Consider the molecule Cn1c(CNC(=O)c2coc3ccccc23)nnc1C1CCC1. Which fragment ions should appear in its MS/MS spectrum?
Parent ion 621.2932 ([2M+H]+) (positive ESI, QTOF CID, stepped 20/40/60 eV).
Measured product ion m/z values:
strong (>30%): 311.152 [C17H19N4O2+]
medium (5-30%): 138.103 [C7H12N3+] 145.030 [C9H5O2+]
weak (<5%): 150.102 [C8H12N3+]
